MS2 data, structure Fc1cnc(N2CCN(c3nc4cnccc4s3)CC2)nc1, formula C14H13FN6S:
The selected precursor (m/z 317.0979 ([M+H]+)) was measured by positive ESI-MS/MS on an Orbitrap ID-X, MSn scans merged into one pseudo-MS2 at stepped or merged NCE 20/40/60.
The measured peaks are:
82.995 ... 5
98.006 ... 5
115.030 ... 15
151.032 ... 27
151.054 ... 4
166.077 ... 35 <C8H9FN3+>
178.043 ... 26 <C8H8N3S+>
317.098 ... 100 <C14H14FN6S+>
